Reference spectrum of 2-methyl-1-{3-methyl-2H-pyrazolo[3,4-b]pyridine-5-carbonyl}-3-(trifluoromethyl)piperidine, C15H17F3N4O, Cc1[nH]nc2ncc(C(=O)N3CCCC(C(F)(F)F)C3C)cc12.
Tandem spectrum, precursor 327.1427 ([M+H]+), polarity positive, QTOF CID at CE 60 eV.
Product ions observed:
[77.0396,22]; [78.0361,17]; [79.0550,8]; [80.0518,7]; [93.0456,14]; [105.0465,26]; [106.0665,11]; [107.0623,14]; [108.0573,9]; [132.0565,100];
[134.0715,47]; [162.0673,80]
CCS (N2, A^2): 175.8
